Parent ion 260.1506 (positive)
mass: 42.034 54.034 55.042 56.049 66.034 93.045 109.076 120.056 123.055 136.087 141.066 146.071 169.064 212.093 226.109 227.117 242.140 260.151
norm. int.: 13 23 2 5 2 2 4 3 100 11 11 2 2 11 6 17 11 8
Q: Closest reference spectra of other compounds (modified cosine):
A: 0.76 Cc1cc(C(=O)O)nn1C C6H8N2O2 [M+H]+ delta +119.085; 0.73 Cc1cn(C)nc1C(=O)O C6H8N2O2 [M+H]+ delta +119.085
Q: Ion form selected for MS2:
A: [M+H]+
Q: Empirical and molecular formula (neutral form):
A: C13H17N5O
Q: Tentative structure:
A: Cc1cc(C(=O)Nc2cccnc2N(C)C)nn1C
Q: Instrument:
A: Orbitrap ID-X, MSn scans merged into one pseudo-MS2
Q: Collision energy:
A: stepped or merged NCE 20/30/40/60
